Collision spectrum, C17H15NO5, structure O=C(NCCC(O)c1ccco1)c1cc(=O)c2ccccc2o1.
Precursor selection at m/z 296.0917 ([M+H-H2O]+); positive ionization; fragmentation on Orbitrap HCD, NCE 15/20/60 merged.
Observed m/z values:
79.0542, 0.61 <C6H7+> / 95.0494, 0.16 <C6H7O+> / 107.0488, 1.00 / 152.0626, 0.11 / 153.0705, 0.22 / 181.0649, 0.46
